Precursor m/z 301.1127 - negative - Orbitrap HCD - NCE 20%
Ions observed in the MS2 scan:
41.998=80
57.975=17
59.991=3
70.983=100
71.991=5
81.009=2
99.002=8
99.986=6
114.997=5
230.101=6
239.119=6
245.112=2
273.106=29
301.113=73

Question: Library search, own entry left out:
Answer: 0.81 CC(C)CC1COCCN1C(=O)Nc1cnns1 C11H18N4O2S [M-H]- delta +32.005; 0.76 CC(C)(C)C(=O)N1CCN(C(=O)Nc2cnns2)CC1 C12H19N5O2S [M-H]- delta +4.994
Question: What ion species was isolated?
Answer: [M-H]-
Question: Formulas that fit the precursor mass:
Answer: C11H23FO6S (+0.1 ppm), C15H18N4OS (-0.5 ppm), C10H21F2N2O4P (-2.4 ppm), C10H18F4N4S (+3.8 ppm), C12H25ClFO3P (-4.7 ppm); 20 CHNOPSFCl formulas within 5 ppm
Question: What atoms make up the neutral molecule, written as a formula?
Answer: C15H18N4OS
Question: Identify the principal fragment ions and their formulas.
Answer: 41.998 CNO-
Question: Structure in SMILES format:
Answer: Cc1ccc(C)c(C2CCCN2C(=O)Nc2cnns2)c1
